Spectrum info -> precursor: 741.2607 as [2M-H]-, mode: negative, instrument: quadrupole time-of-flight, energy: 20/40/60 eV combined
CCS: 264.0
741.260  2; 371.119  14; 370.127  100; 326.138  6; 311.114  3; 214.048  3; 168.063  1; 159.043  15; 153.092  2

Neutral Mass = 371.1344
Formula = C18H20F3NO4
Precursor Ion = C36H39F6N2O8-
Groups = carboxylic acid, amide, benzene ring, trifluoromethyl
Smiles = O=C(O)CN(Cc1ccc(C(F)(F)F)cc1)C(=O)C1CC12CCOCC2
